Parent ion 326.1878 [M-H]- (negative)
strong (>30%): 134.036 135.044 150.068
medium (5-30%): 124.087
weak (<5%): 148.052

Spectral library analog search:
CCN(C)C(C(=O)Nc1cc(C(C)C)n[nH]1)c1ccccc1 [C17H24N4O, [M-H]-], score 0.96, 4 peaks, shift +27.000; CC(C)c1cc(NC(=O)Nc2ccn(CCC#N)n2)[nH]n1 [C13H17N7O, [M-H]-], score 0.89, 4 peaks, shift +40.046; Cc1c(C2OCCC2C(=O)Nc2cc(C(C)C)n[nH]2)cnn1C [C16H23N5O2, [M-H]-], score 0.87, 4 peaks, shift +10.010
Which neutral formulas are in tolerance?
C19H25N3O2 (+1.2 ppm), C14H25F4N3O (+5.2 ppm), C17H24F3N3 (+8.7 ppm); 27 CHNOPSFCl formulas within 10 ppm
Q: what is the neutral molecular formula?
C19H25N3O2
What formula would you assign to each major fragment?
150.068 C7H8N3O-; 135.044 C8H7O2-; 134.036 C6H4N3O-
2D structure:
CC(C)c1cc(NC(=O)C(OC2CCCC2)c2ccccc2)[nH]n1
Which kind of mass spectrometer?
Bruker timsTOF Pro 2
CE:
60 eV
CCS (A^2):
191.9
